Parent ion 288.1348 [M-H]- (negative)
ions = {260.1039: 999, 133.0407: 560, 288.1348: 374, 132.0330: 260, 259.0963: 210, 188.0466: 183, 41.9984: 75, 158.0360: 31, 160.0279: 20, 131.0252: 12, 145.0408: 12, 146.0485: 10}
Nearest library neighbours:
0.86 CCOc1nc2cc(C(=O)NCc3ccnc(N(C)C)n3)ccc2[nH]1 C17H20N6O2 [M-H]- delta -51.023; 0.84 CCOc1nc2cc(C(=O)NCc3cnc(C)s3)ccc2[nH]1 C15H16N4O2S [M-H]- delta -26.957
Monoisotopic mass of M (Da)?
289.1426
Possible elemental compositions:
C10H20ClN7O (+1.0 ppm), C9H20N7O2P (+1.6 ppm), C15H19N3O3 (-2.0 ppm), C8H16FN9O2 (+3.4 ppm), C8H19N9OS (-4.3 ppm); 11 CHNOPSFCl formulas within 5 ppm
Give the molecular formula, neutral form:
C15H19N3O3
Precursor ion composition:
C15H18N3O3-
Write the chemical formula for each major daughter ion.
260.1039 C13H14N3O3-; 259.0963 C13H13N3O3-; 188.0466 C9H6N3O2-; 133.0407 C7H5N2O-; 132.0330 C7H4N2O-
Characteristic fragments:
41.9984 = cyanate
What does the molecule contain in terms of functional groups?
amide, benzene ring, imidazole
What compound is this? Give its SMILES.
CCOc1nc2ccc(C(=O)NCC3CCCO3)cc2[nH]1
Q: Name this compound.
2-ethoxy-N-[(oxolan-2-yl)methyl]-1H-1,3-benzodiazole-5-carboxamide
MS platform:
Orbitrap ID-X, MSn scans merged into one pseudo-MS2
Collision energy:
stepped or merged NCE 20/30/40/60
